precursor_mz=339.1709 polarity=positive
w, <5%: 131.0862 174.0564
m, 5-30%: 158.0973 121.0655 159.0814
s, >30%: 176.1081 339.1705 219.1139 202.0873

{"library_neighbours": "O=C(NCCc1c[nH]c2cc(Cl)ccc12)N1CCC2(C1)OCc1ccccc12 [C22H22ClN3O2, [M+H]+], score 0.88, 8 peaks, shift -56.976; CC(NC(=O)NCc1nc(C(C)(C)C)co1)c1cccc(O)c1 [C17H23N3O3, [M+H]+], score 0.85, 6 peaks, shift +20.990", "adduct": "[M+H]+", "candidate_formulas": "C13H22N8OS (-0.3 ppm), C15H25F3N2OS (-1.0 ppm), C20H22N2O3 (+1.7 ppm), C16H26F3O2P (+4.1 ppm); 44 CHNOPSFCl formulas within 10 ppm", "formula": "C20H22N2O3", "name": "N-[(1S)-1-(3-hydroxyphenyl)ethyl]-3H-spiro[2-benzofuran-1,3'-pyrrolidine]-1'-carboxamide", "smiles": "C1CN(C(=O)NC(C)c2cccc(O)c2)CC12OCc1ccccc12", "instrument": "Bruker timsTOF Pro 2", "collision_energy": "20 eV", "ccs": "186.4"}
